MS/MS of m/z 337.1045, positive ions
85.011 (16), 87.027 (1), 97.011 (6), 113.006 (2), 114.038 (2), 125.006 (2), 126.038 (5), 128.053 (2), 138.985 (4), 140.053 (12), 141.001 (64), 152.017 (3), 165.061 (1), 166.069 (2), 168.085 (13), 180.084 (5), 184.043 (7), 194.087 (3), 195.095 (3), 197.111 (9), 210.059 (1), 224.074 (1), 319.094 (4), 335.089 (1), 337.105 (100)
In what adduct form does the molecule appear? [M+H]+. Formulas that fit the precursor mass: C16H20N2O2S2 (+1.8 ppm), C13H16ClF3N4O (+2.2 ppm), C11H13ClN10O (+2.9 ppm), C8H19ClF2N6O2S (+7.6 ppm); 91 CHNOPSFCl formulas within 10 ppm. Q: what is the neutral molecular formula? C16H20N2O2S2. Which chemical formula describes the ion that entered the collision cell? C16H21N2O2S2+. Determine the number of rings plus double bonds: 8. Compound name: 3-{[3-(4,5-dimethyl-1,3-thiazol-2-yl)piperidin-1-yl]methyl}thiophene-2-carboxylic acid. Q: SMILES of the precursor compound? Cc1nc(C2CCCN(Cc3ccsc3C(=O)O)C2)sc1C. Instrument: Bruker timsTOF Pro 2. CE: stepped 20/40/60 eV. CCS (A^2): 171.1.
